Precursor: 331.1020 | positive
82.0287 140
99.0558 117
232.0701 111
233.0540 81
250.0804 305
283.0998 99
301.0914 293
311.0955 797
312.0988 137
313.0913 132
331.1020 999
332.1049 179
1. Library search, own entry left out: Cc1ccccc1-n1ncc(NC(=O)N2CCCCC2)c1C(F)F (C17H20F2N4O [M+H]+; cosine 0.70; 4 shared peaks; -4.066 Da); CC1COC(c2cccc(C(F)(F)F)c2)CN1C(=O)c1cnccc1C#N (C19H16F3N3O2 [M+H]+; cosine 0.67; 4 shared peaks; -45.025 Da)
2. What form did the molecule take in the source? [M+H]+
3. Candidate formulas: C8H17ClF2N8S (-1.9 ppm), C13H13F3N4O3 (+2.3 ppm), C15H22O4S2 (-3.7 ppm), C12H17F3O7 (+6.3 ppm); 74 CHNOPSFCl formulas within 10 ppm
4. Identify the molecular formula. C13H13F3N4O3
5. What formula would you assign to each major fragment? 313.0913 C13H12F3N4O2+, 311.0955 C13H13F2N4O3+, 301.0914 C12H12F3N4O2+, 283.0998 C12H13F2N4O2+, 250.0804 C9H11F3N3O2+, 232.0701 C9H9F3N3O+, 99.0558 C4H7N2O+, 82.0287 C4H4NO+
6. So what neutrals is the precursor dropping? H2O (water) to 313.0913, FH (hydrogen fluoride) to 311.0955, CH2O (formaldehyde) to 301.0914
7. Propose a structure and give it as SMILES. O=C(Cn1nc(C(F)(F)F)c2c1CCOC2)NCc1cocn1
8. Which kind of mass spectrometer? Bruker timsTOF Pro 2
9. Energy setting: 20 eV
10. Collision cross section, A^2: 165.8
